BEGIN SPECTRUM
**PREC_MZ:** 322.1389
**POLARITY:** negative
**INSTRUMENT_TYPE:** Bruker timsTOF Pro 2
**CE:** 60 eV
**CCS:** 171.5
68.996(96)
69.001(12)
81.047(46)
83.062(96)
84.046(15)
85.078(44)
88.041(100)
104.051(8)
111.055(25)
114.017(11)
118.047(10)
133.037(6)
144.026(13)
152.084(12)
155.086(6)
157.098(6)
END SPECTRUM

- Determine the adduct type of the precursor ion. [M-H]-
- Possible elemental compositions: C13H20F3N3O3 (+1.5 ppm), C16H22FN3OS (-1.8 ppm), C10H22ClN7O3 (-3.4 ppm), C19H18FN3O (+8.6 ppm), C8H18F5N7O (-9.7 ppm); 36 CHNOPSFCl formulas within 10 ppm
- Suggest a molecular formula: C13H20F3N3O3
- Key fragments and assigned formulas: 88.041 C3H6NO2-; 83.062 C4H7N2-; 68.996 CF3-
- Common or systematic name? N-(1-cyclopropyl-2,2,2-trifluoroethyl)-4-(2-hydroxypropanoyl)piperazine-1-carboxamide
- Compound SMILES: CC(O)C(=O)N1CCN(C(=O)NC(C2CC2)C(F)(F)F)CC1
